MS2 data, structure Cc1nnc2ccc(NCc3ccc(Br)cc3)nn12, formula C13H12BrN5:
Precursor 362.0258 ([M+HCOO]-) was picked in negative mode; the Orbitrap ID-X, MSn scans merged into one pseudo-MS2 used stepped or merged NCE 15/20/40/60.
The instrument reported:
peak_mz = np.array([40.019,63.011,64.019,78.919,89.014,105.046,106.041,133.052,316.020])
rel_int = np.array([3,2,11,10,8,2,17,100,58])
